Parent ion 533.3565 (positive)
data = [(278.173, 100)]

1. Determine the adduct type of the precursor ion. [2M+Na]+
2. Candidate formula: C14H25NO3
3. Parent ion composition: C28H50N2NaO6+
4. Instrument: Bruker timsTOF Pro 2
5. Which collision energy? 40 eV
6. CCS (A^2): 234.7
